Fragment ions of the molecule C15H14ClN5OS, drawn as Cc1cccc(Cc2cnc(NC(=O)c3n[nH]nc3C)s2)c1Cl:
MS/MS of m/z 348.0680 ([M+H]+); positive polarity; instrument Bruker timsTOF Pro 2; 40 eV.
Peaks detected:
(292.0673, 0.19) | (279.0376, 0.23) | (275.0405, 0.20) | (265.0568, 0.54) | (265.0202, 0.30) [C12H10ClN2OS+] | (251.0410, 0.46) | (239.0411, 0.80) [C11H12ClN2S+] | (224.0301, 0.29) [C11H11ClNS+] | (195.0034, 0.15) | (139.0314, 1.00) [C8H8Cl+] | (110.0354, 0.44) [C4H4N3O+]
